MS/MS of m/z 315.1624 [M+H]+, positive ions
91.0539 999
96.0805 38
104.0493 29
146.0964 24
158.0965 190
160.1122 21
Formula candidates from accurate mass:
C19H23ClN2 (+0.5 ppm), C14H20F2N4O2 (-1.0 ppm), C17H19FN4O (+2.7 ppm), C11H21F3N4O3 (-4.6 ppm), C9H23FN6O3S (+4.7 ppm); 17 CHNOPSFCl formulas within 5 ppm
Determine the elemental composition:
C19H23ClN2
What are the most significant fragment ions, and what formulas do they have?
158.0965 C11H12N+; 96.0805 C6H10N+; 91.0539 C7H7+
Deduced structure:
ClC1(CNc2ccccc2)CCN(Cc2ccccc2)CC1
Which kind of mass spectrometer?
Orbitrap ID-X
Collision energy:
NCE 60%
